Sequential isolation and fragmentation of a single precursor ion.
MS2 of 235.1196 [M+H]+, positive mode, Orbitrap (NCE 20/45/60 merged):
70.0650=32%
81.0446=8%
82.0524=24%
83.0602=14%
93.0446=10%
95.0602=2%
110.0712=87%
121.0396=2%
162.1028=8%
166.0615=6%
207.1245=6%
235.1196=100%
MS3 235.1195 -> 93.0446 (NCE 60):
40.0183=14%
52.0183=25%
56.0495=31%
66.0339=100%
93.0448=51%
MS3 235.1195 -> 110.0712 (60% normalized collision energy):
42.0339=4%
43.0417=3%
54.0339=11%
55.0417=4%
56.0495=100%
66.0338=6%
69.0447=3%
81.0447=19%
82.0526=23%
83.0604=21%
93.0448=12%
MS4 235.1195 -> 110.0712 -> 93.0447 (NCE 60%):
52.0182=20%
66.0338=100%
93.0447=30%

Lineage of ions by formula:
C11H15N4O2+ -(C6H10N2O2)-> C5H5N2+
C11H15N4O2+ -(C6H7NO2)-> C5H8N3+ -(H3N)-> C5H5N2+
{"formula": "C11H14N4O2", "class": "Carboxylic acids and derivatives / Amino acids, peptides, and analogues", "name": "Cyclo(his-pro)", "smiles": "O=C1NC(Cc2cnc[nH]2)C(=O)N2CCCC12"}
